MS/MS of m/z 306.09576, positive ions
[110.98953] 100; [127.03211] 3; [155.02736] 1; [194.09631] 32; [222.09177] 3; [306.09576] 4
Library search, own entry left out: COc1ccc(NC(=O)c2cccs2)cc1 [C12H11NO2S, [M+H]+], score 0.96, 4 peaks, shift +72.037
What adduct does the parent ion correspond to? [M+H]+
Formula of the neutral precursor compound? C19H15NOS
Annotation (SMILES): C1Cc2ccccc2N(C(=O)c2cccs2)c2ccccc21
Instrument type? Orbitrap ID-X
Collision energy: 45% (normalized)
